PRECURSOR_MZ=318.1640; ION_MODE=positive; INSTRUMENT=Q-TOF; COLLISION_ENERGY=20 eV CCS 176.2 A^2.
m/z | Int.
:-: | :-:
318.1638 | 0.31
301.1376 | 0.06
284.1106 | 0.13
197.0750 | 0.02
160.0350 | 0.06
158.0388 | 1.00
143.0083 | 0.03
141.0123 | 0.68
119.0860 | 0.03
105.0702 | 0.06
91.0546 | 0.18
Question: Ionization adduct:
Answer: [M+H]+
Question: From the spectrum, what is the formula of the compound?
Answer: C17H23N3OS
Question: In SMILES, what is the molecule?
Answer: C(CCC)(CCc1ccccc1)NC(=O)c1csc(CN)n1
